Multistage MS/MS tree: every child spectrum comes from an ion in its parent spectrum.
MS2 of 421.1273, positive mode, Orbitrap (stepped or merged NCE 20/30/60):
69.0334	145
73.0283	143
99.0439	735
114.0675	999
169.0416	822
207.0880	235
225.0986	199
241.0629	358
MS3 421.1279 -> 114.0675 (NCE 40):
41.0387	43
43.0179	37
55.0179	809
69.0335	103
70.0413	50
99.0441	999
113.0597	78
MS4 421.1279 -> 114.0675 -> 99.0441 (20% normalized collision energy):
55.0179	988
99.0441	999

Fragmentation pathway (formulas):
C19H22ClN4O5+ -(C13H12ClN4O3)-> C6H10O2+ -(CH3)-> C5H7O2+
Adduct: [M+H]+
Formula: C19H21ClN4O5
Class: Purines and purine derivatives
Name: Etofylline clofibrate
Smiles: Cn1c(=O)c2c(ncn2CCOC(=O)C(C)(C)Oc2ccc(Cl)cc2)n(C)c1=O
